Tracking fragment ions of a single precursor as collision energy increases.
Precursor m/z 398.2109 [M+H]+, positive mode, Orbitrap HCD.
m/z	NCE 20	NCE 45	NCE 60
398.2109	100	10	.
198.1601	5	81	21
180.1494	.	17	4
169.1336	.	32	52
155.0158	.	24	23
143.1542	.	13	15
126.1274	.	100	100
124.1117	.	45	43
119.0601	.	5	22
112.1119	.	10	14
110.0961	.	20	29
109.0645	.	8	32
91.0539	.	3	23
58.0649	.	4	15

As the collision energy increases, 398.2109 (C19H32N3O4S+) gives way to 126.1274 (C8H16N+) as the dominant ion.
{"formula": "C19H31N3O4S", "smiles": "Cc1ccc(S(=O)(=O)NC(C(=O)NCC2(C)CCN(C)CC2)C(C)O)cc1"}
